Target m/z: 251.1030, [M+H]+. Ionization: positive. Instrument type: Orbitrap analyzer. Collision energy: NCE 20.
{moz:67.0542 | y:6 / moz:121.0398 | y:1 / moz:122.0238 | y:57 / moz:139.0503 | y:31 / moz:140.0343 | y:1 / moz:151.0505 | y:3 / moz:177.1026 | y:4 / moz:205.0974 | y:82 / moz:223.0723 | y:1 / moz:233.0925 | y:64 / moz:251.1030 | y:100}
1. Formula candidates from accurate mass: C12H20ClFS (-0.4 ppm), C12H14N2O4 (+1.5 ppm), C7H15ClN6O2 (+4.9 ppm); 7 CHNOPSFCl formulas within 5 ppm
2. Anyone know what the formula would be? C12H14N2O4
3. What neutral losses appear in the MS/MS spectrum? H2O (water) to 233.0925, CH2O2 (formic acid (or H2O + CO)) to 205.0974
4. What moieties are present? carboxylic acid; amide; pyridine
5. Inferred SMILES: O=C(NCC1(C(=O)O)CCC1)c1cc[nH]c(=O)c1
6. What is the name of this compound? 1-{[(2-oxo-1,2-dihydropyridin-4-yl)formamido]methyl}cyclobutane-1-carboxylic acid
